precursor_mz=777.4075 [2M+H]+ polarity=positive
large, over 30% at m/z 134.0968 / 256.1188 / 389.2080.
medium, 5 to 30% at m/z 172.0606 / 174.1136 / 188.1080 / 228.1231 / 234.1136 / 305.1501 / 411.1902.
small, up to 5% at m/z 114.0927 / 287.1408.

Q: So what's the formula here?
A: C21H28N2O5
Q: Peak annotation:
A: 389.2080 C21H29N2O5+; 256.1188 C12H18NO5+; 134.0968 C9H12N+
Q: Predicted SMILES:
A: Cc1cccc(N2CC(C(=O)N(CCC(=O)O)C3CCOCC3)CC2=O)c1C
Q: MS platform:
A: Bruker timsTOF Pro 2
Q: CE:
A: 60 eV
Q: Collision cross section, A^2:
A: 276.6
